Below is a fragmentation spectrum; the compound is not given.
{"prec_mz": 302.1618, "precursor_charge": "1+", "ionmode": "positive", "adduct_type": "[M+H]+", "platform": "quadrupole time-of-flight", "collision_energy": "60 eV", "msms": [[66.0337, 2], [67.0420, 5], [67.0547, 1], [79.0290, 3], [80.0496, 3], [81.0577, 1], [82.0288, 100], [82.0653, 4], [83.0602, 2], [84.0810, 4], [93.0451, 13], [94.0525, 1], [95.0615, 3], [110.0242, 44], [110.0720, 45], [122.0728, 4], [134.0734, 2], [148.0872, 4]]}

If [M+H]+ is correct, the neutral compound is 302.1618 - 1.0073 = 301.1545 Da.
formula_candidates=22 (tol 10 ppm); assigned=C15H19N5O2; error=+2.2 ppm; rdbe=9
Consistent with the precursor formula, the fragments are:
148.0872 C8H10N3+, loss of C7H10N2O2
122.0728 C6H8N3+, loss of C9H12N2O2
110.0720 C5H8N3+, loss of C10H12N2O2
110.0242 C5H4NO2+, loss of C10H16N4
93.0451 C5H5N2+, loss of C10H15N3O2
84.0810 C5H10N+, loss of C10H10N4O2; tetrahydropyridinium (piperidine type)
82.0653 C5H8N+, loss of C10H12N4O2
82.0288 C4H4NO+, loss of C11H16N4O
67.0420 C4H5N+, loss of C11H15N4O2
Which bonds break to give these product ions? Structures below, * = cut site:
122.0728 *C(*)Nc1ccc(C)nn1
110.0720 *Nc1ccc(C)nn1
110.0242 *C(=O)c1cc(C)no1
93.0451 *c1ccc(C)nn1
Taken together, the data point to Cc1ccc(NC2CCN(C(=O)c3cc(C)no3)CC2)nn1 (C15H19N5O2).
